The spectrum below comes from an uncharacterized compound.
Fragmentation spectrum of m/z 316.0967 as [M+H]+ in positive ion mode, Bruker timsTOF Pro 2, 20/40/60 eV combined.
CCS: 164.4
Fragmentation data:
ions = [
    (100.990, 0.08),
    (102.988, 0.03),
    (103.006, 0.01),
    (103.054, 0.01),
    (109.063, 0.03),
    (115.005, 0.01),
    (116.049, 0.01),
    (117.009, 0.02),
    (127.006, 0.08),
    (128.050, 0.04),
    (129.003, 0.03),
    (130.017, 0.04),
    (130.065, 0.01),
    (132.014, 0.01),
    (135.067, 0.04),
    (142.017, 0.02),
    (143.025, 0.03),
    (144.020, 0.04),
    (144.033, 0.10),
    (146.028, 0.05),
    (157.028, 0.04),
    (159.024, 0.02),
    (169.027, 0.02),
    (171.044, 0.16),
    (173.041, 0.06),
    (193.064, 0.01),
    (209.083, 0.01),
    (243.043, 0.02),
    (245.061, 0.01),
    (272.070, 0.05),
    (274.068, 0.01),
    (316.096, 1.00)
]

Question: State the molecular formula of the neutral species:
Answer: C15H14ClN5O
Question: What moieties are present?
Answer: aniline nitrogen; nitrile; benzene ring; morpholine; pyrimidine; aryl chloride
Question: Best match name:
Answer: 3-[4-(6-amino-5-chloropyrimidin-4-yl)morpholin-2-yl]benzonitrile
Question: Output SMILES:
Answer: N#Cc1cccc(C2CN(c3ncnc(N)c3Cl)CCO2)c1
